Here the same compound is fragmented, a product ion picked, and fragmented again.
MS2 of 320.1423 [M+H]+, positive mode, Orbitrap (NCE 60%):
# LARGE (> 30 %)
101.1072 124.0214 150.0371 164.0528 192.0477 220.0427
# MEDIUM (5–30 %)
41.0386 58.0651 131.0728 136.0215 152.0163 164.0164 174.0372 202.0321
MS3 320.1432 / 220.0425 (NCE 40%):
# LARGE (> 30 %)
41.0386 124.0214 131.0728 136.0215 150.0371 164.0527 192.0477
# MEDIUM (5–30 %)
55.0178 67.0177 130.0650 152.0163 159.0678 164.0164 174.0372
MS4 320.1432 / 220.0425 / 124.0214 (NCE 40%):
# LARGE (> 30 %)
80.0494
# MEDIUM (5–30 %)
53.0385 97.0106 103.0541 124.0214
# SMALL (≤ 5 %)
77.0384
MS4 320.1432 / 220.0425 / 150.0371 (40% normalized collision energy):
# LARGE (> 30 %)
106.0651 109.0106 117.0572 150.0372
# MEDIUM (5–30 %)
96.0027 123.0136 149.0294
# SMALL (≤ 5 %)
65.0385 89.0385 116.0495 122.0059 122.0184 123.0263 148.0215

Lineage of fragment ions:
C16H22N3O2S+, minus C5H12N2 gives C11H10NO2S+, minus C5H4O2 gives C6H6NS+
C16H22N3O2S+, minus C5H12N2 gives C11H10NO2S+, minus C3H2O2 gives C8H8NS+
1. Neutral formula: C16H21N3O2S
2. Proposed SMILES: CN1CCN(C(=O)CC2CSc3ccccc3NC2=O)CC1
